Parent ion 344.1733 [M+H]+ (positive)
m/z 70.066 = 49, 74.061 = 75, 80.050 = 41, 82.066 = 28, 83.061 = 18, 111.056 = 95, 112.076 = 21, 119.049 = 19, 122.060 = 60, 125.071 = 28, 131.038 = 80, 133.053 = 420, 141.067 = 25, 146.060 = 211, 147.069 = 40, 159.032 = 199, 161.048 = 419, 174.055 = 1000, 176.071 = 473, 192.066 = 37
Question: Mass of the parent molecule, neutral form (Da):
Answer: 343.1644
Question: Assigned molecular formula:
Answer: C17H21N5O3
Question: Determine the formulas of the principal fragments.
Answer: 133.053 C6H5N4+; 111.056 C5H7N2O+; 74.061 C3H8NO+
Question: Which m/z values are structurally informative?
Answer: 70.066 = pyrrolinium (proline/pyrrolidine immonium)
Question: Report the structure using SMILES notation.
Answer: COc1ccc(-n2cc(C(=O)N3CCC4(CNCCO4)C3)nn2)cc1
Question: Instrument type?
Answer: Bruker timsTOF Pro 2
Question: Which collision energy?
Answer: 40 eV
